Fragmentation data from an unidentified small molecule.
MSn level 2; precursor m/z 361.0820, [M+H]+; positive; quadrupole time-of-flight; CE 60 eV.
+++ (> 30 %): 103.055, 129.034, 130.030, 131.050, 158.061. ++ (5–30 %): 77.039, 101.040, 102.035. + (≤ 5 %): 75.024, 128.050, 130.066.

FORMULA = C18H14F2N2O2S
SMILES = C=C1c2ccccc2C(=O)N1CC(=O)Nc1ccc(SC(F)F)cc1
NAME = N-{4-[(difluoromethyl)sulfanyl]phenyl}-2-(1-methylidene-3-oxo-2,3-dihydro-1H-isoindol-2-yl)acetamide
